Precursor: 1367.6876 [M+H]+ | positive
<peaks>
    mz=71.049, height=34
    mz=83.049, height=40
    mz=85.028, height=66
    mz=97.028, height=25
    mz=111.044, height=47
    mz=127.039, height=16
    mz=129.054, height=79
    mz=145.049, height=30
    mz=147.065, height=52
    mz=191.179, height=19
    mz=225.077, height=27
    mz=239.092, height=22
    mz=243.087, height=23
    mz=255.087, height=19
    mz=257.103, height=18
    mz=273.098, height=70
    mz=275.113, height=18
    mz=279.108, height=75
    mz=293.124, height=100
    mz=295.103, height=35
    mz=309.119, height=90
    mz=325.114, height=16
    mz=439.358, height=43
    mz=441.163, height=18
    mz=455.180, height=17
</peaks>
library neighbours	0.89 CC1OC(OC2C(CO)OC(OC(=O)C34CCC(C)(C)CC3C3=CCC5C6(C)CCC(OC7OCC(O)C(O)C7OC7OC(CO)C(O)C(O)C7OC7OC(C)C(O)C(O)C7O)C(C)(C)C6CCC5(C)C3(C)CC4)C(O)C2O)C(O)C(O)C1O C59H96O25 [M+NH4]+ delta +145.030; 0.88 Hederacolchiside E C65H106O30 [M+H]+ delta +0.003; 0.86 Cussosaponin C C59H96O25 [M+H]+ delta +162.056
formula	C65H106O30
fragments	309.119 C12H21O9+, 293.124 C12H21O8+, 279.108 C11H19O8+, 273.098 C12H17O7+, 129.054 C6H9O3+
groups	ester, alcohol, glycoside
smiles	C1(O)C(O)C(C)OC(OC2C(OC3C(OC4CCC5(C)C(CCC6(C)C5CC=C5C7CC(C)(C)CCC7(C(=O)OC7OC(COC8OC(CO)C(OC9OC(C)C(O)C(O)C9O)C(O)C8O)C(O)C(O)C7O)CCC56C)C4(C)C)OCC(O)C3O)OC(CO)C(O)C2O)C1O
name	Raddeanoside R8
instrument	Orbitrap ID-X, MSn scans merged into one pseudo-MS2
collision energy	merged NCE 15/20/40/60
